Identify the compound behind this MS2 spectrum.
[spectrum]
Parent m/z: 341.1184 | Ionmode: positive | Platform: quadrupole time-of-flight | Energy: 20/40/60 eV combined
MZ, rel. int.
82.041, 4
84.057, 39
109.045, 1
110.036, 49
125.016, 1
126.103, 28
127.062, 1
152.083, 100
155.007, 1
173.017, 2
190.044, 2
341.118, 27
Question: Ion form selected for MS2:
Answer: [M+H]+
Question: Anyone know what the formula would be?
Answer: C15H18ClFN4O2
Question: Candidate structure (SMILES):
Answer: N(C(=O)Nc1ccnn1CCC)C(CO)c1ccc(Cl)c(F)c1
